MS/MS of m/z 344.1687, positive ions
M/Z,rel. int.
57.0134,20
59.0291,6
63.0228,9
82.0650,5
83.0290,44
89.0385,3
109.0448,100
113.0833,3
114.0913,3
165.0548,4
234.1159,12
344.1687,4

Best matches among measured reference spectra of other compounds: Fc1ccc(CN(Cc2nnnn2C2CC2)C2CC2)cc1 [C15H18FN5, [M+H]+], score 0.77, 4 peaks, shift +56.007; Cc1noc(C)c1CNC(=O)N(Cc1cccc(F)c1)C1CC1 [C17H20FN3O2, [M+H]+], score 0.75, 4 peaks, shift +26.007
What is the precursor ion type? [M+H]+
Candidate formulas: C17H26FNO3S (-0.9 ppm), C10H26N5O6P (-1.9 ppm), C11H26ClN5O5 (-2.4 ppm), C17H24ClF2N3 (-3.7 ppm); 22 CHNOPSFCl formulas within 5 ppm
Molecular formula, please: C17H26FNO3S
Main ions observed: 234.1159 C10H20NO3S+, 109.0448 C7H6F+, 89.0385 C7H5+, 82.0650 C5H8N+, 63.0228 C5H3+
To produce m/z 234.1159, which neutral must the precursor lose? C7H7F
Structure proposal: CCCCS(=O)(=O)N1CCC(COCc2ccc(F)cc2)CC1
Which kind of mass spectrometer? Orbitrap ID-X, MSn scans merged into one pseudo-MS2
Energy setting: stepped or merged NCE 20/30/40/60
